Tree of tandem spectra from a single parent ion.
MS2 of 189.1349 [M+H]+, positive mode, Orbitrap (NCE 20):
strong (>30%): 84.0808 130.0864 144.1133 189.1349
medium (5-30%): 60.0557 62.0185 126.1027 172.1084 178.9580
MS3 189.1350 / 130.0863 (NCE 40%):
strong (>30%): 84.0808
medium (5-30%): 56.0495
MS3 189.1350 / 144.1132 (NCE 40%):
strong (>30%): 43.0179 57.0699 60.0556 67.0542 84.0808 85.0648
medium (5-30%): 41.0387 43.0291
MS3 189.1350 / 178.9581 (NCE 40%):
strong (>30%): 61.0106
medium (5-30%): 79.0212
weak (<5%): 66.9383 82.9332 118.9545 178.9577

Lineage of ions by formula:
C7H17N4O2+, minus CH5N3 gives C6H12NO2+
C7H17N4O2+, minus CH3NO gives C6H14N3O+
{"formula": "C7H16N4O2", "smiles": "NC(N)=NCCCCC(N)C(=O)O", "name": "L-Homoarginine"}
